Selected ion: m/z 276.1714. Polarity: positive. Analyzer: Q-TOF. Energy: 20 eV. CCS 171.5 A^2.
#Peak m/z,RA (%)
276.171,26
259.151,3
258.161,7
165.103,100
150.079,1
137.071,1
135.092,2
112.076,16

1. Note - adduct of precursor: [M+H]+
2. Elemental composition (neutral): C15H21N3O2
3. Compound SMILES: CN1CCOc2ccc(NC(=O)C3CCC(N)C3)cc21
